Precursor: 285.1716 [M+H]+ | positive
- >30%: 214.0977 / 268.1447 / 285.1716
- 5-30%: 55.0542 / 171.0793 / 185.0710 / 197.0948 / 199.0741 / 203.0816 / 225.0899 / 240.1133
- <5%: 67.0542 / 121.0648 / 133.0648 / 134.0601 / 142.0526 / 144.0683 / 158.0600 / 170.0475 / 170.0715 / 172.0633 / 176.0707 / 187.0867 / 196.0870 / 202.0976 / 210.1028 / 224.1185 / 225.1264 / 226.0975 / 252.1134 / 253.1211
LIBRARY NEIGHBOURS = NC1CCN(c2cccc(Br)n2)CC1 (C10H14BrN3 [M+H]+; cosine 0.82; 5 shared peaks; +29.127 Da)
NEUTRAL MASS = 284.1637
CANDIDATE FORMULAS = C8H22ClFN8 (+1.1 ppm), C13H21FN4O2 (-1.9 ppm), C16H20N4O (+2.2 ppm), C14H25N2O2P (-3.7 ppm), C15H25ClN2O (-4.3 ppm); 8 CHNOPSFCl formulas within 5 ppm
FORMULA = C16H20N4O
RDBE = 9
GROUPS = methoxy, primary amine, benzene ring, piperidine, pyrimidine
SMILES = COc1ccc(-c2ccnc(N3CCC(N)CC3)n2)cc1
INSTRUMENT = Orbitrap ID-X
COLLISION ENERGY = stepped or merged NCE 20/30/60
